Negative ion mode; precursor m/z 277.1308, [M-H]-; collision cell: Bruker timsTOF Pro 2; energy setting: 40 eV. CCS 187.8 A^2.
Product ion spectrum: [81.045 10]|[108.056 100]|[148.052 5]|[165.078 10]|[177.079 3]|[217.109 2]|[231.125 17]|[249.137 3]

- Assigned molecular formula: C13H18N4O3
- Please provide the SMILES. Cc1ncc(NC(=O)CN2CCCCC(O)C2=O)cn1
- Annotated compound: 2-(3-hydroxy-2-oxoazepan-1-yl)-N-(2-methylpyrimidin-5-yl)acetamide
